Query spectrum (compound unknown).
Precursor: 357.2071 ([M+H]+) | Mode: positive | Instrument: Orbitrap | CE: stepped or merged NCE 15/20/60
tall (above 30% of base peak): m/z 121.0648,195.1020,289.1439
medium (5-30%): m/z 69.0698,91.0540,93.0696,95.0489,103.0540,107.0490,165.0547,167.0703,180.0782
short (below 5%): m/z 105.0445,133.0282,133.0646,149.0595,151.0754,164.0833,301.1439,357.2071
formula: C22H28O4
smiles: COc1cc(CCc2ccc(OCC=C(C)C)cc2)cc(OC)c1OC
